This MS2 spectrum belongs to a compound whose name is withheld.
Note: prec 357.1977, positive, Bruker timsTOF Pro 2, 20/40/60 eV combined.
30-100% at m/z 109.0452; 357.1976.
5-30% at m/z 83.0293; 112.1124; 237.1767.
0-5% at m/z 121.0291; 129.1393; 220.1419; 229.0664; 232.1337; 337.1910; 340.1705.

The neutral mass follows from [M+H]+ as 357.1977 - 1.0073 = 356.1904 Da.
Mass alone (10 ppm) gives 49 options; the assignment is C21H25FN2O2, error +1.2 ppm, RDBE 10.
Fragment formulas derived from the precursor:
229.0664 C14H10FO2+, loss of C7H16N2
129.1393 C7H17N2+, loss of C14H9FO2
121.0291 C7H5O2+, loss of C14H21FN2
112.1124 C7H14N+, loss of C14H12FNO2
109.0452 C7H6F+, loss of C14H20N2O2; fluorobenzyl
Q: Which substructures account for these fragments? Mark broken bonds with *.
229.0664 *C(=O)c1ccccc1OCc1ccc(F)cc1
129.1393 *N1CCCC(C(C)N)C1
121.0291 *Oc1ccccc1C(*)=O
109.0452 *Cc1ccc(F)cc1
Output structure CC(N)C1CCCN(C(=O)c2ccccc2OCc2ccc(F)cc2)C1, formula C21H25FN2O2.
